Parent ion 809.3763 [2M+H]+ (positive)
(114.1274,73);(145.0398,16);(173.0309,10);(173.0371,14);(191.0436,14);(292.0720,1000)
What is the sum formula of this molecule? C23H24N4O3
Fragment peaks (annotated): 292.0720 C16H10N3O3+, 114.1274 C7H16N+
Suggested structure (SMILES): CC1CC(C)CN(C(=O)c2ccccc2NC(=O)c2n[nH]c3ccccc3c2=O)C1
Instrument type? Bruker timsTOF Pro 2
Energy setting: 60 eV
Collision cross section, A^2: 274.0
